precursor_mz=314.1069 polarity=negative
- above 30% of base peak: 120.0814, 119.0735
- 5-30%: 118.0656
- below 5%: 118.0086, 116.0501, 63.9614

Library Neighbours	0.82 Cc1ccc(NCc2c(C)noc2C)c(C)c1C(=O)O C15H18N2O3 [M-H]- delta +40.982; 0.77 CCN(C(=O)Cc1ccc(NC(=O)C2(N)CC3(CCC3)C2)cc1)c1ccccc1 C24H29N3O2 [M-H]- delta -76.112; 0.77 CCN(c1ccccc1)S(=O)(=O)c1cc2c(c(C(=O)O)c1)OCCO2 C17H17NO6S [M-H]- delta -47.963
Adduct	[M-H]-
Formula	C14H21NO5S
Precursor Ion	C14H20NO5S-
Groups	carboxylic acid, methoxy, aniline nitrogen, sulfonamide, benzene ring
Smiles	COC(C)(C)CS(=O)(=O)Nc1cc(C)c(C)cc1C(=O)O
Instrument	Bruker timsTOF Pro 2
Collision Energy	60 eV
Ccs	172.1
